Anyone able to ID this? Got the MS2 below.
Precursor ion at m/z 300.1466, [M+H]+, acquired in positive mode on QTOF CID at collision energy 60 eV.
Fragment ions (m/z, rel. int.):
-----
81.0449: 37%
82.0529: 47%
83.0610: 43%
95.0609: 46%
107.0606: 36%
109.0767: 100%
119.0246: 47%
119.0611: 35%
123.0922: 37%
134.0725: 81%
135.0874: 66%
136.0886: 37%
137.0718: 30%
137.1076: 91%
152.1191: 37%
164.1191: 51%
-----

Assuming [M+H]+, what neutral mass results? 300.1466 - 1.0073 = 299.1393 Da.
The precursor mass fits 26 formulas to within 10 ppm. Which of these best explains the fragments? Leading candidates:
C12H18FN5O3 -0.1 ppm, 100%
C15H17N5O2 +3.7 ppm, 100%
C12H21N5O2S -7.6 ppm, 100%
Tie-break: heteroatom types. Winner C15H17N5O2 (+3.7 ppm, RDBE 10); runner-up C12H18FN5O3 needs more element kinds.
Interpretation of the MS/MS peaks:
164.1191 C9H14N3+, loss of C6H4N2O2
137.1076 C8H13N2+, loss of C7H5N3O2
134.0725 C7H8N3+, loss of C8H10N2O2
119.0246 C6H3N2O+, loss of C9H15N3O
109.0767 C6H9N2+, loss of C9H9N3O2
95.0609 C5H7N2+, loss of C10H11N3O2
82.0529 C4H6N2+, loss of C11H12N3O2
Observed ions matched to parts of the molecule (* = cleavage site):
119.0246 *C(=O)c1cc(C#N)c[nH]1
109.0767 *C(*)c1nccn1CC
95.0609 *c1nccn1CC
82.0529 *Cn1ccnc1*
So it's C1COC(c2nccn2CC)C1NC(=O)c1cc(C#N)c[nH]1, which fits C15H17N5O2.
Caveat: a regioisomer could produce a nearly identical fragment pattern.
